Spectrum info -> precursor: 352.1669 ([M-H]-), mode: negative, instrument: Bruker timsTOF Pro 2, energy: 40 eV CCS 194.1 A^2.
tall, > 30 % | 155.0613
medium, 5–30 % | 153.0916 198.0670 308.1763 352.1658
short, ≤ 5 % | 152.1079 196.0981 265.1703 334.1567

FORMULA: C20H23N3O3
FRAGMENTS: 308.1763 C19H22N3O-; 198.0670 C11H8N3O-; 155.0613 C10H7N2-; 153.0916 C9H13O2-; 152.1079 C9H14NO-
NEUTRAL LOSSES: CO2 (carbon dioxide) to 308.1763
GROUPS: carboxylic acid, amide, benzene ring, pyrimidine
SMILES: O=C(NC1CCCCCCC1C(=O)O)c1cnc(-c2ccccc2)nc1
NAME: 2-(2-phenylpyrimidine-5-amido)cyclooctane-1-carboxylic acid
